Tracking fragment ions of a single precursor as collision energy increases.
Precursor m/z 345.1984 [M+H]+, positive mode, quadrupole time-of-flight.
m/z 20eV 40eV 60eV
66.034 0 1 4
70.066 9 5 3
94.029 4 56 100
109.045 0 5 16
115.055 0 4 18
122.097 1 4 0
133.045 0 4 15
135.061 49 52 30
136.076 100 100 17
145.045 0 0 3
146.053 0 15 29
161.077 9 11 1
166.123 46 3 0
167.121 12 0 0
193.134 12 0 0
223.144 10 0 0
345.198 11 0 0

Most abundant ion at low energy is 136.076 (C8H10NO+); at high energy it is 94.029 (C5H4NO+).
1. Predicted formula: C20H25FN2O2
2. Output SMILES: CC(C)n1cccc1C(=O)N(C)C1CCOC(c2ccc(F)cc2)C1
3. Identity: N-[2-(4-fluorophenyl)oxan-4-yl]-N-methyl-1-(propan-2-yl)-1H-pyrrole-2-carboxamide
